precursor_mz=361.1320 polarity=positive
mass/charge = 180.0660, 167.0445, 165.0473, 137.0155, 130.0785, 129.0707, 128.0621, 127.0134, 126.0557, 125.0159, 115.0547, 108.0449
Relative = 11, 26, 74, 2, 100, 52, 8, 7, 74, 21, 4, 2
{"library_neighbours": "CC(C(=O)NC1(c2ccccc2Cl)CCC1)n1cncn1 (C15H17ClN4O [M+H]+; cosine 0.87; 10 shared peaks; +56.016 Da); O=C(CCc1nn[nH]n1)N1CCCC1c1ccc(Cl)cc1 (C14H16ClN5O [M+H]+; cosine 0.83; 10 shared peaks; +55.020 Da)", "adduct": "[M+H]+", "formula": "C19H21ClN2O3", "fragments": "180.0660 C9H10NO3+, 165.0473 C10H10Cl+, 130.0785 C10H10+, 129.0707 C10H9+, 128.0621 C10H8+, 126.0557 C6H8NO2+, 125.0159 C7H6Cl+, 115.0547 C9H7+", "groups": "amide; benzene ring; pyridine; aryl chloride", "smiles": "Clc1ccc(C(NC(=O)CCn2c(C)cc(O)cc2=O)C2CC2)cc1", "instrument": "Bruker timsTOF Pro 2", "collision_energy": "40 eV", "ccs": "186.8"}
